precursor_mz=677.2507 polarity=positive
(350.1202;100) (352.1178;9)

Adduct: [2M+Na]+
Neutral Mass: 327.1304
Formula: C16H22FNO3S
Rdbe: 6
Smiles: CCS(=O)(=O)CC(=O)N1CCC(Cc2cccc(F)c2)CC1
Instrument: Bruker timsTOF Pro 2
Collision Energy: 60 eV
Ccs: 256.3
